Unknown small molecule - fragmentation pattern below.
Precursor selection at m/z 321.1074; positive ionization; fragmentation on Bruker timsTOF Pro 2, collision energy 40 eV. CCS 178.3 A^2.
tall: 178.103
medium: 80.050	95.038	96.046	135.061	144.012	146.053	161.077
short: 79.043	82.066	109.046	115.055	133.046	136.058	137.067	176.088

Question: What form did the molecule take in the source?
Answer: [M+H]+
Question: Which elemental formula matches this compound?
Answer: C16H17FN2O2S
Question: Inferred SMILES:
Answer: CC1CC(c2ccc(F)cc2)CN1S(=O)(=O)c1cccnc1
